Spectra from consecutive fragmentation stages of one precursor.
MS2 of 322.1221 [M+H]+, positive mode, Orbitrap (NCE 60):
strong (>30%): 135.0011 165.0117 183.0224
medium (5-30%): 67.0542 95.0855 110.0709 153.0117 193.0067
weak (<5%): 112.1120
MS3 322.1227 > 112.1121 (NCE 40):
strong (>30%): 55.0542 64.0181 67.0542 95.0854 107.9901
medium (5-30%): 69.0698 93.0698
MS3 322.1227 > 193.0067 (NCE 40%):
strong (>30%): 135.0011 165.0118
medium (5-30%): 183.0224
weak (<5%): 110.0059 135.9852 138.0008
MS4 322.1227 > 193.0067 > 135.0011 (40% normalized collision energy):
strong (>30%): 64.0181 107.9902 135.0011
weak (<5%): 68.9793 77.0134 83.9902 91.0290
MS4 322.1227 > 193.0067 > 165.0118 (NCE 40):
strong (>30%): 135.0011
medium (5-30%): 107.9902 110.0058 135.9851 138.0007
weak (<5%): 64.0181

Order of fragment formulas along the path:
C15H20N3O3S+ -(C8H6N2O3S)-> C7H14N+
C15H20N3O3S+ -(C7H15NO)-> C8H5N2O2S+ -(C2H2O2)-> C6H3N2S+
C15H20N3O3S+ -(C7H15NO)-> C8H5N2O2S+ -(CO)-> C7H5N2OS+
{"formula": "C15H19N3O3S", "smiles": "O=C(Cn1cnc2sccc2c1=O)NCC1(O)CCCCC1"}
